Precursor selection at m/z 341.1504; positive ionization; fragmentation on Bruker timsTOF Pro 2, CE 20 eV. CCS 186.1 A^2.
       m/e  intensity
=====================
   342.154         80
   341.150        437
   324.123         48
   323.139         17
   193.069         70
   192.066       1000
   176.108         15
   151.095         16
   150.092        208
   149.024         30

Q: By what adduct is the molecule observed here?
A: [M+H]+
Q: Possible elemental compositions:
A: C12H20N8O2S (+0.4 ppm), C19H20N2O4 (+2.4 ppm), C16H21F5O2 (-9.0 ppm), C17H19F3N2O2 (+9.6 ppm); 62 CHNOPSFCl formulas within 10 ppm
Q: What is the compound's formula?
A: C19H20N2O4
Q: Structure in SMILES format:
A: COc1ccccc1C1CNCCN1C(=O)c1ccc(C(=O)O)cc1
